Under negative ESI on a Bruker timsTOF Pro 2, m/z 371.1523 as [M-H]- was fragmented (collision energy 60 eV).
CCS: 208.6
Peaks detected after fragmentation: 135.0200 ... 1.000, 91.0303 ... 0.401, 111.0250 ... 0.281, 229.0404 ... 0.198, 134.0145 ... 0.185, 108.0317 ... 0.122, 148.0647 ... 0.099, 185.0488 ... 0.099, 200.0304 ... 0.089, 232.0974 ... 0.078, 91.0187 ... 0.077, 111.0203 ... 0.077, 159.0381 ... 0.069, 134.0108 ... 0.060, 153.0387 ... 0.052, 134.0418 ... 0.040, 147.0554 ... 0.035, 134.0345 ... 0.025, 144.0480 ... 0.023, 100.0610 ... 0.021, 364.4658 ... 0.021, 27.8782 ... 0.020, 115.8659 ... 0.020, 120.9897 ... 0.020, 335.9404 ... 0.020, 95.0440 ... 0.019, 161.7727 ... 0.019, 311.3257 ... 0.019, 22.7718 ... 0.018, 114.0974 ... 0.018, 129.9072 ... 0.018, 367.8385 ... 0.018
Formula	C19H21FN4O3
Groups	tertiary amine; urea; benzene ring; pyridine; piperazine; morpholine; aryl fluoride
Smiles	O=C(Nc1ccc(Oc2cccc(F)c2)nc1)N1CCN2CCOCC2C1
